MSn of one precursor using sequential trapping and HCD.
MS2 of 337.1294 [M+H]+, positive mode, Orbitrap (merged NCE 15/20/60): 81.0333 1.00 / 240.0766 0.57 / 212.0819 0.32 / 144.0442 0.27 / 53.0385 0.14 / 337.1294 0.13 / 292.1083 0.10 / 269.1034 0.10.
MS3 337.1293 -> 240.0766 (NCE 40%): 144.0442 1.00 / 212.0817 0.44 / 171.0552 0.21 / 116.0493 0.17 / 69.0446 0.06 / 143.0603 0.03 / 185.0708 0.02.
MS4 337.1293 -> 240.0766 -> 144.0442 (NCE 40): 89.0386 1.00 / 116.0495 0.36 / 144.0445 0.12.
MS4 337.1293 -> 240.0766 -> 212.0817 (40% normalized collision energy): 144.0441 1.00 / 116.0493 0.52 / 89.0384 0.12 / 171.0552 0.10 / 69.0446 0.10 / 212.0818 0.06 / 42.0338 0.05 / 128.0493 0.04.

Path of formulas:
C18H17N4O3+ -(C5H7NO)-> C13H10N3O2+ -(CO)-> C12H10N3O+
Empirical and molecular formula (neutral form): C18H16N4O3. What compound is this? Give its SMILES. Cc1nnc(-c2cc3ccccc3n2CC(=O)NCc2ccco2)o1.
